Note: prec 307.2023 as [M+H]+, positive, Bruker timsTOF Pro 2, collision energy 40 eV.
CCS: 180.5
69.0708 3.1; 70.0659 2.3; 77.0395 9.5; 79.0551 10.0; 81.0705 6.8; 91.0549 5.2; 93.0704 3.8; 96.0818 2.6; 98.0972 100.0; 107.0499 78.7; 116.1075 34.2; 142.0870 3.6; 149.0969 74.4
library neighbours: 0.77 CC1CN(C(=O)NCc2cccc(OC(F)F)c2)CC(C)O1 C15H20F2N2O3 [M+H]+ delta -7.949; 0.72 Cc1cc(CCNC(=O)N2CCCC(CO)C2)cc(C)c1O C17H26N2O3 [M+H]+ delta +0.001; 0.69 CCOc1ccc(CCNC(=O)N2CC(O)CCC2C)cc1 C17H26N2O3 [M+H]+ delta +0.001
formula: C17H26N2O3
precursor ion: C17H27N2O3+
smiles: CCCOc1cccc(CNC(=O)N2CCC(C(C)O)C2)c1
